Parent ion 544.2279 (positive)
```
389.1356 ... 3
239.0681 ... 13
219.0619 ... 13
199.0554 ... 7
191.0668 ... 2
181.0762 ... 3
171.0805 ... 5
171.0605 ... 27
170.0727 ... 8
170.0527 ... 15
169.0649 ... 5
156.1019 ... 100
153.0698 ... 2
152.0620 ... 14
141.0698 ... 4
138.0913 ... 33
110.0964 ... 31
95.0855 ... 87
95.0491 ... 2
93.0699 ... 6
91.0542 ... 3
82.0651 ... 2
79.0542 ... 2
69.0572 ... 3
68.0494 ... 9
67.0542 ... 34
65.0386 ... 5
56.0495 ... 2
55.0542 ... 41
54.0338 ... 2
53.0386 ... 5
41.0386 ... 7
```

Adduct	[M+H]+
Neutral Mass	543.2208
Candidate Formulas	C28H31F6NO3 (-0.3 ppm), C16H41Cl2FN9O2PS (+0.7 ppm), C26H36F2NO7P (+1.6 ppm), C20H38F5N3O4S2 (-3.3 ppm); 189 CHNOPSFCl formulas within 5 ppm
Formula	C28H31F6NO3
Fragments	156.1019 C8H14NO2+; 95.0855 C7H11+; 55.0542 C4H7+
Smiles	CC(c1ccc2ccc(OC3CCC(C(F)(F)F)CC3)c(C(F)(F)F)c2c1)N1C2CCC1CC(C(=O)O)C2
Name	Autotaxin modulator 1
Instrument	Orbitrap ID-X, MSn scans merged into one pseudo-MS2
Collision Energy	NCE 20/30/40/60 merged
